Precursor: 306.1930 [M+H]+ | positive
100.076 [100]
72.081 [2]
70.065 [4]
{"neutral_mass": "305.1852", "candidate_formulas": "C15H23N5O2 (+1.8 ppm), C10H23F4N5O (+6.1 ppm), C13H22F3N5 (+9.8 ppm); 10 CHNOPSFCl formulas within 10 ppm", "formula": "C15H23N5O2", "fragments": "100.076 C5H10NO+; 70.065 C4H8N+", "rdbe": "7", "groups": "amide, tertiary amine, piperazine, morpholine, pyrimidine", "smiles": "N1(C(=O)CN2CCOCC2)CCN(c2nccc(C)n2)CC1", "instrument": "Bruker timsTOF Pro 2", "collision_energy": "40 eV", "ccs": "179.2"}
